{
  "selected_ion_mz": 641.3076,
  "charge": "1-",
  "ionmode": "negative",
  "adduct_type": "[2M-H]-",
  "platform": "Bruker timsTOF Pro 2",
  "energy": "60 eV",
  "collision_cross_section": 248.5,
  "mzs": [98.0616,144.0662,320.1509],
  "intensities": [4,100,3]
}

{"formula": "C17H23NO5", "fragments": "144.0662 C6H10NO3-; 98.0616 C5H8NO-", "smiles": "CC(C)Oc1cccc(CC(=O)N2CCCC(O)(C(=O)O)C2)c1", "name": "3-hydroxy-1-{2-[3-(propan-2-yloxy)phenyl]acetyl}piperidine-3-carboxylic acid"}
